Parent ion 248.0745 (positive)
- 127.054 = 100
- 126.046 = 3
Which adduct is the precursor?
[M+H-H2O]+
MolecularFormula:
C13H15NO3S
Report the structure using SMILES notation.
CC(O)CNS(=O)(=O)c1ccc2ccccc2c1
Instrument:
Bruker timsTOF Pro 2
Which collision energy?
40 eV
CCS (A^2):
150.2
